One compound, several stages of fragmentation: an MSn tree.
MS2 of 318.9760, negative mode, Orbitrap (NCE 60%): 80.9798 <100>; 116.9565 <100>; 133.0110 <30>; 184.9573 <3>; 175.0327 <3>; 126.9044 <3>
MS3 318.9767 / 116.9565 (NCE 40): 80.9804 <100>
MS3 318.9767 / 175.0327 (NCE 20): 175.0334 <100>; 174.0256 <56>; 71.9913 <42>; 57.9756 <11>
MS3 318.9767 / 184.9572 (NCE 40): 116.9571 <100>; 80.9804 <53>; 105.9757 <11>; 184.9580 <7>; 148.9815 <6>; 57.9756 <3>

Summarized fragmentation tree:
C14H8ClN2OS2-, minus C10H6N2OS gives C4H2ClS-
1. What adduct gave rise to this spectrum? [M-H]-
2. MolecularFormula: C14H9ClN2OS2
3. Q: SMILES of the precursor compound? O=C(Nc1nc(-c2ccccc2)cs1)c1ccc(Cl)s1
